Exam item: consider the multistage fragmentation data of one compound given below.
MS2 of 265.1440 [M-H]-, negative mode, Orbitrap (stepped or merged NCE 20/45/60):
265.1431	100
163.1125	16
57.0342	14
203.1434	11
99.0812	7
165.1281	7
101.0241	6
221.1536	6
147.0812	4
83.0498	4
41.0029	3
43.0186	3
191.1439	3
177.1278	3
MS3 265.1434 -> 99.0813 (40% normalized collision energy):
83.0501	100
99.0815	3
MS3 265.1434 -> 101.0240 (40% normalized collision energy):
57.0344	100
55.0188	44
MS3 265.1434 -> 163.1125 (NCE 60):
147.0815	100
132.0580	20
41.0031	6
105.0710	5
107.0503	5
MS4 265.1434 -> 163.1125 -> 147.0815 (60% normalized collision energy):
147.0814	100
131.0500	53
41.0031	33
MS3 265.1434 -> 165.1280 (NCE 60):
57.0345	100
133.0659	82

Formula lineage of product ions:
C15H21O4- -(C9H10O3)-> C6H11O-
C15H21O4- -(C11H16O)-> C4H5O3-
C15H21O4- -(C4H6O3)-> C11H15O- -(CH4)-> C10H11O-
C15H21O4- -(C4H4O3)-> C11H17O-
1. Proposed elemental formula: C15H22O4
2. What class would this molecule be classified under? Lipids and lipid-like molecules > Prenol lipids > Diterpenoids
3. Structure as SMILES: CC1C(=O)CC2C3C(O)CC(C(=O)O)C12CC3(C)C
